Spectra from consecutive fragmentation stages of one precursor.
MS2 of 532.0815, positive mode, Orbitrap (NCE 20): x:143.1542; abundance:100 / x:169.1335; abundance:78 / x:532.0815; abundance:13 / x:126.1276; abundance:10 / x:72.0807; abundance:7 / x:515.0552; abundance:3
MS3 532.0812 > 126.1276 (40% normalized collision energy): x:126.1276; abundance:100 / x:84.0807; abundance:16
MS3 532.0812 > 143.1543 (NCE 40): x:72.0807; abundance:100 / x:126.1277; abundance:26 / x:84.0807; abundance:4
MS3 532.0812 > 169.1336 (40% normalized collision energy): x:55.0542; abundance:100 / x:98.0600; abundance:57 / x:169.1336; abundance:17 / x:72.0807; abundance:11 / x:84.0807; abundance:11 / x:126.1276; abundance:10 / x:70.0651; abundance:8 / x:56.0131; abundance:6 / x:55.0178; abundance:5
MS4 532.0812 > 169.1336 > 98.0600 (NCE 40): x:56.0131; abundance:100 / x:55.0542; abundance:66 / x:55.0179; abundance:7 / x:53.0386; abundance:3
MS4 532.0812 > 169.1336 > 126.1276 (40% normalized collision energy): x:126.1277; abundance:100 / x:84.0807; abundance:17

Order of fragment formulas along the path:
C20H25BrF2N5O3S+ -(C12H9BrF2N4O3S)-> C8H16N+
C20H25BrF2N5O3S+ -(C12H6BrF2N3O3S)-> C8H19N2+
C20H25BrF2N5O3S+ -(C11H8BrF2N3O2S)-> C9H17N2O+ -(C4H9N)-> C5H8NO+
C20H25BrF2N5O3S+ -(C11H8BrF2N3O2S)-> C9H17N2O+ -(CHNO)-> C8H16N+
In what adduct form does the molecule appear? [M+H]+. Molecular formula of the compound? C20H24BrF2N5O3S. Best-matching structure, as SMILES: NC(=O)c1c(OCc2c(F)cc(Br)cc2F)nsc1NC(=O)NCCCCN1CCCC1.
